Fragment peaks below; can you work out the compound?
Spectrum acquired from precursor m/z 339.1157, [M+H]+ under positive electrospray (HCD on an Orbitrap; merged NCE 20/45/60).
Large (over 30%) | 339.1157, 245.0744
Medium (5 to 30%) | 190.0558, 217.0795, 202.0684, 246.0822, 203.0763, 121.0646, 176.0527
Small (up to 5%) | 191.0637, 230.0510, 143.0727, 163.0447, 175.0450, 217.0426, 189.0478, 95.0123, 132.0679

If [M+H]+ is correct, the neutral compound is 339.1157 - 1.0073 = 338.1084 Da.
Of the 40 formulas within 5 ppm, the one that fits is C19H18N2O2S (-1.4 ppm, RDBE 12).
MS2 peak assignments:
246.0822 C13H14N2OS+, loss of C6H5O
245.0744 C13H13N2OS+, loss of C6H6O
217.0795 C12H13N2S+, loss of C7H6O2
191.0637 C10H11N2S+, loss of C9H8O2
190.0558 C10H10N2S+, loss of C9H9O2
176.0527 C10H10NS+, loss of C9H9NO2
121.0646 C8H9O+, loss of C11H10N2OS
Which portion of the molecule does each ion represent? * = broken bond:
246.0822 *C(C)C(=O)Nc1ccc(-c2csc(C)n2)cc1
245.0744 *C(C)C(=O)Nc1ccc(-c2csc(C)n2)cc1
191.0637 *Nc1ccc(-c2csc(C)n2)cc1
190.0558 *Nc1ccc(-c2csc(C)n2)cc1
Result: N-[4-(2-methyl-1,3-thiazol-4-yl)phenyl]-2-phenoxypropanamide | C19H18N2O2S | Cc1nc(-c2ccc(NC(=O)C(C)Oc3ccccc3)cc2)cs1
